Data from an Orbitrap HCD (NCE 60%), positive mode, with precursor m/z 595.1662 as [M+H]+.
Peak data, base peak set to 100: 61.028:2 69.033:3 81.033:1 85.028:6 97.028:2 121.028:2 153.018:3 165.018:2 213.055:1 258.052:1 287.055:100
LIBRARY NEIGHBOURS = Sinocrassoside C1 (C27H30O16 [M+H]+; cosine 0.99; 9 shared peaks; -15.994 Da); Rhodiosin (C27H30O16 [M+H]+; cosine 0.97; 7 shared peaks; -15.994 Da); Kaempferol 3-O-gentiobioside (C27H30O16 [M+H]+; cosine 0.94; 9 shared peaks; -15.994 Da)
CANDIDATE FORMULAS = C27H30O15 (+0.8 ppm), C16H33ClF2N4O15 (-1.6 ppm), C17H37ClF2N4O10S2 (-3.1 ppm), C24H35Cl2F3O9 (-3.5 ppm), C22H38ClF2N2O6PS2 (+4.0 ppm); 449 CHNOPSFCl formulas within 5 ppm
FORMULA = C27H30O15
PRECURSOR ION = C27H31O15+
FRAGMENTS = 287.055 C15H11O6+, 85.028 C4H5O2+
SMILES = CC1OC(Oc2cc(O)c3c(=O)c(OC4OC(CO)C(O)C(O)C4O)c(-c4ccc(O)cc4)oc3c2)C(O)C(O)C1O
REPORTED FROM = Vicia faba, Arabidopsis thaliana, Sinocrassula indica, Cleome droserifolia, among others
